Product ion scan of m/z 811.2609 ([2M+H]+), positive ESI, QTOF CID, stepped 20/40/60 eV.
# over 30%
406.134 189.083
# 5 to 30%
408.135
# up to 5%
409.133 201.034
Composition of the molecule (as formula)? C18H20FN5O3S. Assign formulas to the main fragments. 406.134 C18H21FN5O3S+, 189.083 C11H10FN2+. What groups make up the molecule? amide; sulfonamide; benzene ring; imidazole; aryl fluoride. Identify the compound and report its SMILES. CNS(=O)(=O)c1cc(C(=O)NC(c2cccc(F)c2)c2nccn2C)n(C)c1. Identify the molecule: N-[(3-fluorophenyl)(1-methyl-1H-imidazol-2-yl)methyl]-1-methyl-4-(methylsulfamoyl)-1H-pyrrole-2-carboxamide.
